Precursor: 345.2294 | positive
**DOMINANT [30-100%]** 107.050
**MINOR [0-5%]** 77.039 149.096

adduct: [M+H]+
candidate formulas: C10H30FN8O2P (+2.3 ppm), C19H28N4O2 (+2.6 ppm), C9H26F2N10O2 (+3.8 ppm), C14H28F4N4O (+6.4 ppm), C17H27F3N4 (+9.7 ppm); 22 CHNOPSFCl formulas within 10 ppm
formula: C19H28N4O2
fragments: 107.050 C7H7O+, 77.039 C6H5+
smiles: Cc1nnc(C2CC(O)C(CNCc3ccc(OC(C)C)cc3)C2)[nH]1
instrument: Bruker timsTOF Pro 2
collision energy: 40 eV
ccs: 199.4
